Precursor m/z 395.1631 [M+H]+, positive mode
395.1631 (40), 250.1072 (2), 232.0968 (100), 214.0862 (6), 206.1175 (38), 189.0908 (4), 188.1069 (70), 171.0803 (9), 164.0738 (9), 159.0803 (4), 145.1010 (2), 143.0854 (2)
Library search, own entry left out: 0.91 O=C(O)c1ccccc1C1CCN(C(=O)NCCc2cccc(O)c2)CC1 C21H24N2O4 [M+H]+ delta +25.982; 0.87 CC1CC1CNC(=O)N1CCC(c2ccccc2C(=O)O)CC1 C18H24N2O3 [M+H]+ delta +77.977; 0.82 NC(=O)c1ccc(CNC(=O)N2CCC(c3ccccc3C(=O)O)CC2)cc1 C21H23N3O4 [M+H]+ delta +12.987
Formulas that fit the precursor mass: C22H31ClS2 (+0.6 ppm), C19H26N2O5S (-1.1 ppm), C13H27N6O4PS (+1.6 ppm), C25H24F2S (-2.2 ppm), C27H22O3 (-2.7 ppm); 65 CHNOPSFCl formulas within 5 ppm
Anyone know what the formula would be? C19H26N2O5S
Which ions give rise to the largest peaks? 232.0968 C13H14NO3+; 206.1175 C12H16NO2+; 188.1069 C12H14NO+
Enter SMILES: O=C(O)c1ccccc1C1CCN(C(=O)NCC2CCCCS2(=O)=O)CC1
Which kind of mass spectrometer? Orbitrap ID-X
Which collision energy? 20% (normalized)
